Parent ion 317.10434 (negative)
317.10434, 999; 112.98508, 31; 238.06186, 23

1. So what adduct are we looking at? [M-H]-
2. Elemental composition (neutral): C18H14N4O2
3. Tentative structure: O=C(Nc1ccccc1NC(=O)c1ccncc1)c1ccncc1
4. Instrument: Orbitrap ID-X
5. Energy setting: NCE 20%
